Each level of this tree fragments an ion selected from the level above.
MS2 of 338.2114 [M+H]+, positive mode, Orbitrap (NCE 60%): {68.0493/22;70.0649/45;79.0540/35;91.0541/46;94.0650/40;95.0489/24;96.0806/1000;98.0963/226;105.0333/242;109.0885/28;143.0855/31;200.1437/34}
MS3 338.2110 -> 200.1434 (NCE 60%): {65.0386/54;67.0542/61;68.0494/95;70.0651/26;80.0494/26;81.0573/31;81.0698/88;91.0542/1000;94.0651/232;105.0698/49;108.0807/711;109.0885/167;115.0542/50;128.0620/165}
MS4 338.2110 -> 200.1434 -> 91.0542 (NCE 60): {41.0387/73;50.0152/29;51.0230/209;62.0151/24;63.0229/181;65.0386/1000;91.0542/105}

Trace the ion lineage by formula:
C22H28NO2+ -(C8H10O2)-> C14H18N+ -(C7H11N)-> C7H7+
1. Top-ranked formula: C22H27NO2
2. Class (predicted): Carbonyl compounds
3. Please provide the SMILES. CN1C(CC(=O)c2ccccc2)CCCC1CC(O)c1ccccc1
4. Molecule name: lobeline
5. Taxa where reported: Lobelia inflata, Lobelia urens, Lobelia siphilitica and others
